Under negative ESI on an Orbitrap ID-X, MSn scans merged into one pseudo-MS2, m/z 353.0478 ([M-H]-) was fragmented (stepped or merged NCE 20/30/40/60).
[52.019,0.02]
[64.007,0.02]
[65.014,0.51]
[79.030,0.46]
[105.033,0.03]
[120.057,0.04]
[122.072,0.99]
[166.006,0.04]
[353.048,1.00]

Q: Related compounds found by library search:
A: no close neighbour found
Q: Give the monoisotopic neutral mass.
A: 354.0553
Q: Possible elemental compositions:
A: C14H15ClN4O3S (-0.7 ppm), C13H4F2N10O (+3.7 ppm), C16H16Cl2F4 (-4.1 ppm); 77 CHNOPSFCl formulas within 5 ppm
Q: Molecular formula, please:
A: C14H15ClN4O3S
Q: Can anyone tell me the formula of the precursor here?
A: C14H14ClN4O3S-
Q: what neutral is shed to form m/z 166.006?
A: C6H9N3O2S
Q: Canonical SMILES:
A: Cc1ccc(Cl)cc1NC(=O)c1cc2n(n1)CCN(C)S2(=O)=O
